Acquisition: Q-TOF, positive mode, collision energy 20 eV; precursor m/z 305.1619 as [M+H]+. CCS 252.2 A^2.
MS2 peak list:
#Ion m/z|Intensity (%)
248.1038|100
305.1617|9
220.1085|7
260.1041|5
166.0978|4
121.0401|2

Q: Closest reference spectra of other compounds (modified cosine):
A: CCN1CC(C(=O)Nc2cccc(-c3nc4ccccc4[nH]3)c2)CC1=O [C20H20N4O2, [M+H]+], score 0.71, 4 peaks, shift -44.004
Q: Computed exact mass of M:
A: 304.1535
Q: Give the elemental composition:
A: C15H20N4O3
Q: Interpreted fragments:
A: 260.1041 C13H14N3O3+, 248.1038 C12H14N3O3+, 220.1085 C11H14N3O2+, 166.0978 C8H12N3O+
Q: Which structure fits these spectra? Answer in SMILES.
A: CCN1CC(C(=O)Nc2ccc(C(=O)N(C)C)cn2)CC1=O
